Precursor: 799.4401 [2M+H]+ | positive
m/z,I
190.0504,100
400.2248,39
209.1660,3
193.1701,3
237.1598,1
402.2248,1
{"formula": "C22H29N3O4", "smiles": "c1cc(N2CCOC2=O)ccc1C(=O)N1CCC(C(=O)N2CCCCCC2)CC1", "instrument": "Bruker timsTOF Pro 2", "collision_energy": "60 eV", "ccs": "285.3"}
